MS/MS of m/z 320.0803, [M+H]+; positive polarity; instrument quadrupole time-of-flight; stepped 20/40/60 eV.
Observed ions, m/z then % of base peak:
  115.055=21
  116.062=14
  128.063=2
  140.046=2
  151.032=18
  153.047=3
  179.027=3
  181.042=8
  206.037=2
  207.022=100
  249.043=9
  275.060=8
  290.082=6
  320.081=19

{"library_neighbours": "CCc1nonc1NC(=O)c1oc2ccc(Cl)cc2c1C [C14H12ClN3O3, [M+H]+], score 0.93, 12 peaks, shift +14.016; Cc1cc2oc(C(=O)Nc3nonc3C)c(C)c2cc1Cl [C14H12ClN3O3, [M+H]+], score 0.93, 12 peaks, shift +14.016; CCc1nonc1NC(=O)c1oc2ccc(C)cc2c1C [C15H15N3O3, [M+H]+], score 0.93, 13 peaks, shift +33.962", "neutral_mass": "319.0724", "candidate_formulas": "C15H14ClN3O3 (+2.1 ppm), C13H10FN5O4 (+4.2 ppm), C13H18FNO3S2 (+5.7 ppm), C8H19ClN3O6P (+9.5 ppm); 68 CHNOPSFCl formulas within 10 ppm", "formula": "C15H14ClN3O3", "fragments": "207.022 C11H8ClO2+; 151.032 C9H8Cl+; 115.055 C9H7+", "smiles": "CCc1nonc1NC(=O)c1oc2cc(C)c(Cl)cc2c1C"}
